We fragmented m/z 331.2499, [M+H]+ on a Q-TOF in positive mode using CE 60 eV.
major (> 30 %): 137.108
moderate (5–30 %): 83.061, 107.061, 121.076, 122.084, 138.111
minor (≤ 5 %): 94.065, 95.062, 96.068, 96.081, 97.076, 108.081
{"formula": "C19H30N4O", "smiles": "Cn1ccnc1C1N(C(=O)NCC(C)(C)C2=CCCC2)CC1(C)C"}
